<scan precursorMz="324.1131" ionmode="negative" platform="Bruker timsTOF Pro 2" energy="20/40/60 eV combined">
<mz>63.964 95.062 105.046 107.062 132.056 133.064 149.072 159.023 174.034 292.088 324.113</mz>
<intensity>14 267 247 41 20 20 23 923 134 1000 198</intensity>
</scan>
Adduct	[M-H]-
Formula	C13H19N5O3S
Groups	methoxy; sulfonamide; pyrrolidine; imidazole
Smiles	COC1CC(c2ncc[nH]2)N(S(=O)(=O)c2cn(C)c(C)n2)C1
